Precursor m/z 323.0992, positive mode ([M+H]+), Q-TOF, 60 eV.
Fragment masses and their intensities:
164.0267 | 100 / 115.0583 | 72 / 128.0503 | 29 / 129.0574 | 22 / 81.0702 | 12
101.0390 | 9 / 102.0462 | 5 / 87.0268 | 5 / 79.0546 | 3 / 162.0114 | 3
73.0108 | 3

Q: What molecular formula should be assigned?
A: C16H19ClN2OS
Q: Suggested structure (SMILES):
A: O=C(Cc1c[nH]c2ccc(Cl)cc12)NCC1CCSCC1
